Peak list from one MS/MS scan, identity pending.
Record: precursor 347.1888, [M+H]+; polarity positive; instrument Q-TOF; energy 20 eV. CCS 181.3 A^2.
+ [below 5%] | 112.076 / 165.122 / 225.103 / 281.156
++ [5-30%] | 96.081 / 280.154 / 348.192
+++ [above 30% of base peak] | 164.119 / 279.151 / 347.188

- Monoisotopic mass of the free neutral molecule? 346.1805
- Precursor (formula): C18H24FN4O2+
- Can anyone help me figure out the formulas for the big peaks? 279.151 C15H20FN2O2+, 164.119 C9H14N3+, 96.081 C6H10N+
- Label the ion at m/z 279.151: C15H20FN2O2+
- Loss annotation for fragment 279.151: C3H4N2
- Deduce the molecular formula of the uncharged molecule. C18H23FN4O2
- What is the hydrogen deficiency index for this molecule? 9
- Substructure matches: amide; tertiary amine; benzene ring; pyrrolidine; pyrazole; aryl fluoride
- Any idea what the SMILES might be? O=C(CN1CCCC1Cn1cccn1)NCCOc1ccc(F)cc1
